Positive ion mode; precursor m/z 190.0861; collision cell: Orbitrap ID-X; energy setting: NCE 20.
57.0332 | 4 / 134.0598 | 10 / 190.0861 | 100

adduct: [M+H-H2O]+
formula: C11H13NO3
fragments: 134.0598 C8H8NO+; 57.0332 C3H5O+
groups: carboxylic acid, amide, benzene ring
smiles: CCC(=O)Nc1c(C)cccc1C(=O)O
